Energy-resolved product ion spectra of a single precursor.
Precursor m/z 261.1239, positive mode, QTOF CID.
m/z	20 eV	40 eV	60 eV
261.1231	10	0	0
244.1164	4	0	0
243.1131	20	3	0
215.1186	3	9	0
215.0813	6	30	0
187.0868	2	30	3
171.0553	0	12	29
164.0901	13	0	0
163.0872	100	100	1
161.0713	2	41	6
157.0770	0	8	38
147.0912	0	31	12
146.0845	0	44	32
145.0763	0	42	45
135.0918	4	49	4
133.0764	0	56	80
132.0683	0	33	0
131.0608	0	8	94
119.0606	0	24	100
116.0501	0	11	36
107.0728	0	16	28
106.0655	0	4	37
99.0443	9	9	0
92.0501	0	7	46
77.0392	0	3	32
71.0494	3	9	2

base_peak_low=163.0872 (C9H11N2O+); base_peak_high=119.0606 (C7H7N2+)
The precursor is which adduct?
[M+H]+
Empirical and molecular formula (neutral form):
C14H16N2O3
Canonical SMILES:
CN1C(=O)CN(C(=O)C2CCOC2)c2ccccc21
Annotated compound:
1-methyl-4-(oxolane-3-carbonyl)-1,2,3,4-tetrahydroquinoxalin-2-one
